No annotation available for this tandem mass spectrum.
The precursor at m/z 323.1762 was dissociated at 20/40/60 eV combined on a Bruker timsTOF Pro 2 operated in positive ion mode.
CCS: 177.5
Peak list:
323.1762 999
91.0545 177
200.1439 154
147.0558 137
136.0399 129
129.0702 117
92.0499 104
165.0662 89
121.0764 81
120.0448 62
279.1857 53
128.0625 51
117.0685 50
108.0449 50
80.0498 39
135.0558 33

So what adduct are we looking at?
[M+H]+
Monoisotopic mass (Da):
322.1681
Which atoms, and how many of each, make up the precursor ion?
C20H23N2O2+
For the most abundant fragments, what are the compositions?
200.1439 C14H18N+, 147.0558 C8H7N2O+, 136.0399 C7H6NO2+, 129.0702 C10H9+, 91.0545 C7H7+
Fragment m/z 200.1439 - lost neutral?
C6H5NO2
Substructure-indicative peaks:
91.0545 = benzyl/tropylium
Formula:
C20H22N2O2
What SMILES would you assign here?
O=C(O)c1cccnc1CN1CC(c2ccccc2)C2(CCC2)C1
Assigned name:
2-({8-phenyl-6-azaspiro[3.4]octan-6-yl}methyl)pyridine-3-carboxylic acid
